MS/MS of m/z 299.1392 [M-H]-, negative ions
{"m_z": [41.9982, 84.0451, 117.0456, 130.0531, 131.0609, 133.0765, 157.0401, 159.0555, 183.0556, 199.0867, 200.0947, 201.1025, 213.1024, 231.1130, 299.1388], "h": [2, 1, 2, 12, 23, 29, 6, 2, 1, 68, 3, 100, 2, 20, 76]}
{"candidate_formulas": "C14H24ClF3O (-1.0 ppm), C12H20F4N2O2 (+1.3 ppm), C17H20N2O3 (-3.1 ppm), C11H25ClN2O5 (+4.3 ppm); 15 CHNOPSFCl formulas within 5 ppm", "formula": "C17H20N2O3", "fragments": "231.1130 C13H15N2O2-, 201.1025 C12H13N2O-, 199.0867 C12H11N2O-, 157.0401 C9H5N2O-, 133.0765 C8H9N2-, 131.0609 C8H7N2-, 130.0531 C8H6N2-", "smiles": "C1CC1C(=O)Nc1ccc2c(c1)N(C(=O)C1CCCO1)CC2", "instrument": "Orbitrap ID-X, MSn scans merged into one pseudo-MS2", "collision_energy": "NCE 20/40/45/60 merged"}
